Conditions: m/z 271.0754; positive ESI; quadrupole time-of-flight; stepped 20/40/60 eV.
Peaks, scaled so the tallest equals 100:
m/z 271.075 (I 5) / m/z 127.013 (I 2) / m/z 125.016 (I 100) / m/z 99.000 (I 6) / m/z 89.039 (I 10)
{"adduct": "[M+H]+", "formula": "C14H11ClN4", "smiles": "Clc1ccc(Cn2ccnc2-c2cnccn2)cc1"}
